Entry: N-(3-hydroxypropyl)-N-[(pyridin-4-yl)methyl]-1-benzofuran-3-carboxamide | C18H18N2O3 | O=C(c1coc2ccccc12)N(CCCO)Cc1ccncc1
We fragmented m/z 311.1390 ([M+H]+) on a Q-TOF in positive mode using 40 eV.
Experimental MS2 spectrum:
LESS ABUNDANT, 5 to 30% at m/z 121.0770; 166.1103; 80.0498; 93.0575; 134.0841.
ABUNDANT, over 30% at m/z 145.0291; 107.0608; 165.1029.
CCS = 179.4
